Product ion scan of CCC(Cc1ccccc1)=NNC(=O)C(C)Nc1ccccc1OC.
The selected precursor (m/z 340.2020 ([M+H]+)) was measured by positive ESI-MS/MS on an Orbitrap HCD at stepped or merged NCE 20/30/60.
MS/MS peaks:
91.0540	23
120.0442	23
121.0520	22
124.0755	35
126.0786	19
146.0962	19
150.0912	100
217.1335	81
